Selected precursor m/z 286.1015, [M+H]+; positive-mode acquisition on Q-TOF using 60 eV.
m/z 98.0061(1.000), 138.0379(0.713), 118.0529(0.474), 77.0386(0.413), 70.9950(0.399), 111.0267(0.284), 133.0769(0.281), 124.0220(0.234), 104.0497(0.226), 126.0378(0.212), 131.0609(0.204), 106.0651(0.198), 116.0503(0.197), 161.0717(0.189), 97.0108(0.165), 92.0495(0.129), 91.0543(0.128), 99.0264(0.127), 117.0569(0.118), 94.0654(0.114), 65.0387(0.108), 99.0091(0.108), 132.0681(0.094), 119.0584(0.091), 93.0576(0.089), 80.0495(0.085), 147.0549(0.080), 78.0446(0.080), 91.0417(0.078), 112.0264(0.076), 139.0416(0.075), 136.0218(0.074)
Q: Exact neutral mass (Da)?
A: 285.0936
Q: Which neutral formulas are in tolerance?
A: C15H15N3OS (+2.2 ppm), C10H10F3N7 (-2.6 ppm), C13H17FNO3P (+4.3 ppm); 30 CHNOPSFCl formulas within 10 ppm
Q: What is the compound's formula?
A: C15H15N3OS
Q: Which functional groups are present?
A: lactam, aniline nitrogen, benzene ring, thiazole
Q: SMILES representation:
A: O=C1NCc2c(NCc3scnc3C3CC3)cccc21
